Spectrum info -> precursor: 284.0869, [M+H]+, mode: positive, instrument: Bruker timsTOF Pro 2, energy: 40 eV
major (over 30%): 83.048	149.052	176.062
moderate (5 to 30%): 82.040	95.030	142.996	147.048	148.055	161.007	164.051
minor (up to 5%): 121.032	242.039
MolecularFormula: C12H14FN3O2S. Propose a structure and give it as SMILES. CC(C)n1nccc1NS(=O)(=O)c1cccc(F)c1. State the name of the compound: 3-fluoro-N-[1-(propan-2-yl)-1H-pyrazol-5-yl]benzene-1-sulfonamide.
